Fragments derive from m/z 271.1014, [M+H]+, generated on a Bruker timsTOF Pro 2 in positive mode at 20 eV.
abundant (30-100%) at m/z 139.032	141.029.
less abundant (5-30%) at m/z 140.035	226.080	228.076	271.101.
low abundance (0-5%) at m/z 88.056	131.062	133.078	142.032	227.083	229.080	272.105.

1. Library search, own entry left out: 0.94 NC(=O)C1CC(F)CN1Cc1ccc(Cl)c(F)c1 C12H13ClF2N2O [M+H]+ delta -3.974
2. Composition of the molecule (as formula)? C13H16ClFN2O
3. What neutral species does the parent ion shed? CH3NO (formamide (or NH3 + CO)) to 226.080
4. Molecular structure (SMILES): Cc1ccc(CN2CC(F)CC2C(N)=O)cc1Cl
